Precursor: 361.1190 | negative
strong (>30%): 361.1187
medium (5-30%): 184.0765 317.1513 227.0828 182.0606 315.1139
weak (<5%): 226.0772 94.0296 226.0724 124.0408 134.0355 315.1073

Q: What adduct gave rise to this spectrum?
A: [M-H]-
Q: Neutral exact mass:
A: 362.1267
Q: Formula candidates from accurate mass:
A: C21H18N2O4 (-1.1 ppm), C10H24Cl2N6O4 (+7.4 ppm), C15H26Cl2F2O3 (+9.9 ppm); 106 CHNOPSFCl formulas within 10 ppm
Q: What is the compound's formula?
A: C21H18N2O4
Q: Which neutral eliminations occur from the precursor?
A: CH2O2 (formic acid (or H2O + CO)) to 315.1139
Q: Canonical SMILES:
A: O=C(O)c1cccc(CNC(=O)c2cccn(Cc3ccccc3)c2=O)c1
Q: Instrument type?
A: Bruker timsTOF Pro 2
Q: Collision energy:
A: stepped 20/40/60 eV
Q: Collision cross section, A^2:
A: 197.8
